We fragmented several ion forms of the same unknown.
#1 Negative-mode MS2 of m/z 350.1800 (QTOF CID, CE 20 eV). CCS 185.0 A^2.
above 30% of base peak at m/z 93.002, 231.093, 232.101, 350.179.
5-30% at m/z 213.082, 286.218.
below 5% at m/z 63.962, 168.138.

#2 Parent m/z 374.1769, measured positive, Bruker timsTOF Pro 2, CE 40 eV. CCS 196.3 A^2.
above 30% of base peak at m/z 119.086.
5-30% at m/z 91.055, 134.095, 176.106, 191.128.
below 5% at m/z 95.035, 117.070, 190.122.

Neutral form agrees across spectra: 351.1873 from 350.1800 as [M-H]-; 351.1877 from 374.1769 as [M+Na]+.
formula	C19H29NO3S
fragments	from the [M-H]- precursor, 232.101 C10H18NO3S-, 231.093 C10H17NO3S-, 213.082 C10H15NO2S-, 93.002 C2H5O2S-, 63.962 O2S-
smiles	Cc1ccc(C)c(CS(=O)(=O)C(C)C(=O)NC2CCC(C)CC2)c1
